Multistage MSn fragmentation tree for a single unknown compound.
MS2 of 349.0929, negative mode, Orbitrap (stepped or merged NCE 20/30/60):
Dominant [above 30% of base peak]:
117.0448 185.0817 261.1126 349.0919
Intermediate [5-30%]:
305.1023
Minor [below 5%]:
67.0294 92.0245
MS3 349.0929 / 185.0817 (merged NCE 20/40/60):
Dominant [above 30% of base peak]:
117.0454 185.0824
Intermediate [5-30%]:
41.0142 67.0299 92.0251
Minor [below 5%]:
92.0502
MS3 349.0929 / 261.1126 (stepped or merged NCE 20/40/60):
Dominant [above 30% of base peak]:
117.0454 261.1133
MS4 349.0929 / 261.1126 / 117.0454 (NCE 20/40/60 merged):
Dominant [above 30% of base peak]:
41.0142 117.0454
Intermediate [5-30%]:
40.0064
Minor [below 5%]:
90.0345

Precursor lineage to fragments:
C18H13N4O4-, minus C2O4 gives C16H13N4-
1. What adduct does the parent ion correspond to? [M-H]-
2. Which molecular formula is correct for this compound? C18H14N4O4
3. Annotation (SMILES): O=C(O)c1cccc(Nc2ccnc(Nc3cccc(C(=O)O)c3)n2)c1
